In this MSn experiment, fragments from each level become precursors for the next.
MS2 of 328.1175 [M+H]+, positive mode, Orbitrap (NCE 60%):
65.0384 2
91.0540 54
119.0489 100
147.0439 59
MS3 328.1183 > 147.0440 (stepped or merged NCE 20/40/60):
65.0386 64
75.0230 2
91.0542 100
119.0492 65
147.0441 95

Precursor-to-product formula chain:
C18H18NO5+ -(C9H11NO3)-> C9H7O2+
Q: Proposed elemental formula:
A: C18H17NO5
Q: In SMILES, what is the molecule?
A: O=C(C=Cc1ccc(O)cc1)NC(Cc1ccc(O)cc1)C(=O)O
Q: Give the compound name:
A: (2S)-3-(4-hydroxyphenyl)-2-[3-(4-hydroxyphenyl)prop-2-enamido]propanoic acid
Q: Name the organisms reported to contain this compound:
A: Theobroma cacao, Allium atroviolaceum
